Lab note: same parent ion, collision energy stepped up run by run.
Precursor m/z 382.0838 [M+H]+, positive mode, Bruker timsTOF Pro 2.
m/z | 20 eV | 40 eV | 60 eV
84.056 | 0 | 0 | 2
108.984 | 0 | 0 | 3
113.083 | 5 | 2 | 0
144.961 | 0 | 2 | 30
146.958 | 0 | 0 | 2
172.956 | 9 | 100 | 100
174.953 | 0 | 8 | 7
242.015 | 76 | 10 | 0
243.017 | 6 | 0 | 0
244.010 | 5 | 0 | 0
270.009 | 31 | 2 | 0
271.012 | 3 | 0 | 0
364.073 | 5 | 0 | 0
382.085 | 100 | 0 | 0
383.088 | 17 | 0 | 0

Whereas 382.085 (C16H18Cl2N5O2+) is the most intense fragment under gentle conditions, 172.956 (C7H3Cl2O+) prevails under harsh ones.
Top-ranked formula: C16H17Cl2N5O2. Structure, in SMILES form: Cn1cnnc1CNC(=O)C1CCCN1C(=O)c1cc(Cl)ccc1Cl.
